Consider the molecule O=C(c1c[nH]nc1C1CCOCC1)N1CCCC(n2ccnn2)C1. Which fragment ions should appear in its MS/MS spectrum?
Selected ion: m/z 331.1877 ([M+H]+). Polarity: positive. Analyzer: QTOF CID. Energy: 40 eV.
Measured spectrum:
**ABUNDANT (>30%)** 84.081 [C5H10N+] 133.077 [C8H9N2+] 179.082 [C9H11N2O2+]
**LESS ABUNDANT (5-30%)** 106.066 [C7H8N+] 107.063 118.053 [C7H6N2+] 123.092 [C7H11N2+] 135.056 [C7H7N2O+] 151.088 [C8H11N2O+] 153.114 [C7H13N4+] 161.072 [C9H9N2O+]
**LOW ABUNDANCE (<5%)** 79.054 116.050 [C8H6N+] 121.077 [C7H9N2+] 132.068 [C8H8N2+] 137.071 [C7H9N2O+]
CCS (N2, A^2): 169.3
